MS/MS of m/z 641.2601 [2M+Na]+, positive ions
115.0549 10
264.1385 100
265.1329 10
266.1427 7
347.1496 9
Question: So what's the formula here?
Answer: C19H19NO3
Question: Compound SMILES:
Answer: c1ccc2c(c1C(=O)Nc1cccc(C(C)C(=O)O)c1)CCC2
Question: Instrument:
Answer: Bruker timsTOF Pro 2
Question: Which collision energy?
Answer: 60 eV
Question: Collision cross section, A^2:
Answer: 239.6
